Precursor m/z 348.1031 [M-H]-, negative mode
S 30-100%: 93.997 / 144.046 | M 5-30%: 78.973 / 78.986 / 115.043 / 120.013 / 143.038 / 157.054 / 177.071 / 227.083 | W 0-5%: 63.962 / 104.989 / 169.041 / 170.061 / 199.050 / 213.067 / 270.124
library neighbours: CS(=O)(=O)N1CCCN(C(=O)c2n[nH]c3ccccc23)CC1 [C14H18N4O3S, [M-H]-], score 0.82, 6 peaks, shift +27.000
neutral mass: 349.1096
formula: C16H19N3O4S
rdbe: 9
smiles: CC1CN(C(=O)c2c[nH]c3ccccc3c2=O)CCN1S(C)(=O)=O
instrument: Bruker timsTOF Pro 2
collision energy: 60 eV
ccs: 179.0
